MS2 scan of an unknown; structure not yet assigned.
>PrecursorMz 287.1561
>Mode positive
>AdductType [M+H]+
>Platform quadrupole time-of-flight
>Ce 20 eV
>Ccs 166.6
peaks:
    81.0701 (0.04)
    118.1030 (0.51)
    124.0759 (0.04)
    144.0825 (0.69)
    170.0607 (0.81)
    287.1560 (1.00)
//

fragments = 170.0607 C11H8NO+, 144.0825 C7H11FNO+, 124.0759 C7H10NO+, 118.1030 C6H13FN+, 81.0701 C6H9+
formula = C17H19FN2O
groups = amide; benzene ring; piperidine
smiles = c1(-c2ccc(C(=O)N3CCCC(CF)C3)[nH]2)ccccc1
name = 3-(fluoromethyl)-1-(5-phenyl-1H-pyrrole-2-carbonyl)piperidine
